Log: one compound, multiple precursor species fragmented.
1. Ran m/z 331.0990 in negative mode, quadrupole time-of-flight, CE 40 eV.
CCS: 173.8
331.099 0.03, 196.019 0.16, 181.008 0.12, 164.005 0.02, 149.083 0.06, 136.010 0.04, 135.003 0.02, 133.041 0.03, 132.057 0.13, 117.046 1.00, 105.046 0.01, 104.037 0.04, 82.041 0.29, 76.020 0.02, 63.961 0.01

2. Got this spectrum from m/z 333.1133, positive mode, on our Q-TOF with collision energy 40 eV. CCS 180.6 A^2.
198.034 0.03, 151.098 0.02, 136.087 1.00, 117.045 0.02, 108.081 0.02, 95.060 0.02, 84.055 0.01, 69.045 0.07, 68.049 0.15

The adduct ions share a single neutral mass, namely 332.1063 from 331.0990 as [M-H]-; 332.1060 from 333.1133 as [M+H]+.
MolecularFormula:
C14H16N6O2S
What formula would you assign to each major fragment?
from the [M-H]- precursor, 196.019 C7H6N3O2S-, 181.008 C7H5N2O2S-, 132.057 C7H6N3-, 117.046 C7H5N2-, 82.041 C3H4N3-
Give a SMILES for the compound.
Cc1nc2n(n1)CCCC2NS(=O)(=O)c1cnc(C)c(C#N)c1
